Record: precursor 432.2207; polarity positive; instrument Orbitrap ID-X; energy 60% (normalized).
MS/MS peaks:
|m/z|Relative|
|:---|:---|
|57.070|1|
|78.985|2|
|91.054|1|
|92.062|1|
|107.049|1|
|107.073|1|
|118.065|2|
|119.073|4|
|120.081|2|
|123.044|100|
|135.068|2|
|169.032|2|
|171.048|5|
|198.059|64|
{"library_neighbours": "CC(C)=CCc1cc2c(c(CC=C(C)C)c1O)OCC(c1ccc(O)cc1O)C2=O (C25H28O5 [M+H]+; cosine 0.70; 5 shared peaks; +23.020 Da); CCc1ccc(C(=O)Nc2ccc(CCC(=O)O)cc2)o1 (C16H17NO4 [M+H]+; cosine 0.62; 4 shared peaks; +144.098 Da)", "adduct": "[M+H]+", "formula": "C24H33NO4S", "rdbe": "9", "smiles": "CC(C)(C)Oc1cc(CCC(C)(C)N2Cc3ccc(S(C)(=O)=O)cc3C2)ccc1O"}
